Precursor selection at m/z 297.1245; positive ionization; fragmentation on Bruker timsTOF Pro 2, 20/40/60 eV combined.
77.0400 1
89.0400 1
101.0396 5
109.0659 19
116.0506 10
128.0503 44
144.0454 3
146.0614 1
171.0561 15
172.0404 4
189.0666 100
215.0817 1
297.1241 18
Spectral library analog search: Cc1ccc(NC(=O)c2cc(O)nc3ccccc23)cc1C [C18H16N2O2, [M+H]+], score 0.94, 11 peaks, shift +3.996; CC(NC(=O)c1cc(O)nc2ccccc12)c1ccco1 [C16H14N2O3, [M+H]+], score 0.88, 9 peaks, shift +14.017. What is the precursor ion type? [M+H]+. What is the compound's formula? C17H16N2O3. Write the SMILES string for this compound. Cc1ccc(C(C)NC(=O)c2cc(O)nc3ccccc23)o1.
